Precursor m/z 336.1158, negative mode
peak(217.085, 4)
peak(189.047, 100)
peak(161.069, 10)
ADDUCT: [M-H]-
NEUTRAL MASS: 337.1227
CANDIDATE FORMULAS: C11H18ClF2N7O (+0.4 ppm), C19H16FN3O2 (+1.3 ppm), C11H17F6N3O2 (+1.7 ppm), C10H22ClF2N3O5 (+4.4 ppm), C14H16F5N3O (+5.1 ppm); 58 CHNOPSFCl formulas within 10 ppm
FORMULA: C19H16FN3O2
SMILES: O=C(CCn1nc(-c2ccc(F)cc2)ccc1=O)Nc1ccccc1
INSTRUMENT: Bruker timsTOF Pro 2
COLLISION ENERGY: 20 eV
CCS: 195.5
